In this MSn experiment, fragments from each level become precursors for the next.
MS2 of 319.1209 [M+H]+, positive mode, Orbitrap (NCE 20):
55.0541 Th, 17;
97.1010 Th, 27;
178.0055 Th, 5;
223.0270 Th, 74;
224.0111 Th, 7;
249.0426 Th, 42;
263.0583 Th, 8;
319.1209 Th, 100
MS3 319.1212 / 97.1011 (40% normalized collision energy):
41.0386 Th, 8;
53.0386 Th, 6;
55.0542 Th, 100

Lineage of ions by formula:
C17H20ClN2O2+, minus C10H7ClN2O2 gives C7H13+
Which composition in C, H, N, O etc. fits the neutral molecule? C17H19ClN2O2. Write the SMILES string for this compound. CC1CCCC(C)N1C(=O)c1cc(-c2ccccc2Cl)on1.
